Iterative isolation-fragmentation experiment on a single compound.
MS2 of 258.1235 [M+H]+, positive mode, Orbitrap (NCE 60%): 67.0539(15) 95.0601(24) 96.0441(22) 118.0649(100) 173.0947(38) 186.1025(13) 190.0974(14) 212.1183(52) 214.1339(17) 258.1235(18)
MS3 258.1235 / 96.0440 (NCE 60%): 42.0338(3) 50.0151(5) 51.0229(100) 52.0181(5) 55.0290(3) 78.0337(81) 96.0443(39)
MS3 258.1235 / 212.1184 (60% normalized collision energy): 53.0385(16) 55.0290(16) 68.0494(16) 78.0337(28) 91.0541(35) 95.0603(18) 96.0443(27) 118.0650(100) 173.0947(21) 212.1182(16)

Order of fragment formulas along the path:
C14H16N3O2+, minus CH2O2 gives C13H14N3+
Anyone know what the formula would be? C14H15N3O2. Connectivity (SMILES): C(=O)(O)C1CCc2nnc(-c3cccc(C)c3)n2C1.
